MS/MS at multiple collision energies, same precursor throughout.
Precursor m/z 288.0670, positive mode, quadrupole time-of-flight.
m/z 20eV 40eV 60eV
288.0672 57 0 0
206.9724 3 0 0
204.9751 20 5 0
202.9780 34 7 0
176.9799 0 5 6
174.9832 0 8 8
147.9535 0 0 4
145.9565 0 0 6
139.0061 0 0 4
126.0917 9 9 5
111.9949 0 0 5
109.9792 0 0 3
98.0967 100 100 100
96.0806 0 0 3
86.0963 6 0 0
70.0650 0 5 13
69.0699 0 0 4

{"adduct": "[M+H]+", "fragments": "202.9780 C7H5Cl2N2O+; 98.0967 C6H12N+; 70.0650 C4H8N+", "formula": "C12H15Cl2N3O", "smiles": "O=C(CN1CCCCC1)Nc1ncc(Cl)cc1Cl"}
